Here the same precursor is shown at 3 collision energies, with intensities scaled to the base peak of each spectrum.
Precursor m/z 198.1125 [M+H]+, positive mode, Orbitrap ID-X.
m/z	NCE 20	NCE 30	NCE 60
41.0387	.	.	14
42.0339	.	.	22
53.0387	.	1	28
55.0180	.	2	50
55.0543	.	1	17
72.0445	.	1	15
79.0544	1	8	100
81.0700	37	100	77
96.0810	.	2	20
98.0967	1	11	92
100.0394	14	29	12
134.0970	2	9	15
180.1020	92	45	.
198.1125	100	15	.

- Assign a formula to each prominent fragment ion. 180.1020 C10H14NO2+; 134.0970 C9H12N+; 98.0967 C6H12N+; 96.0810 C6H10N+; 55.0543 C4H7+; 55.0180 C3H3O+; 42.0339 C2H4N+; 41.0387 C3H5+
- What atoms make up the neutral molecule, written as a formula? C10H15NO3
- Assigned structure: CC(C)(C)c1cnc(CCC(=O)O)o1
